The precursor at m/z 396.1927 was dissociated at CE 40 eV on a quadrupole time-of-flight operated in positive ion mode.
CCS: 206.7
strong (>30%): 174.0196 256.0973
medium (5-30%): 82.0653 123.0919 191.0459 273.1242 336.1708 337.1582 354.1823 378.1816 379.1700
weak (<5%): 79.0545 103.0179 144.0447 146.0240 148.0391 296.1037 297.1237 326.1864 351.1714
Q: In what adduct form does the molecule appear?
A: [M+H]+
Q: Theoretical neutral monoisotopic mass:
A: 395.1845
Q: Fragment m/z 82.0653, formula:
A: C5H8N+
Q: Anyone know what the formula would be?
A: C22H25N3O4
Q: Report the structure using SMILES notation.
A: O=C1CC2CCC(CN1)N2C(=O)c1ccc2c(c1)C(=O)N(C1CCCCC1)C2=O
Q: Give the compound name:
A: 2-cyclohexyl-5-{4-oxo-3,9-diazabicyclo[4.2.1]nonane-9-carbonyl}-2,3-dihydro-1H-isoindole-1,3-dione
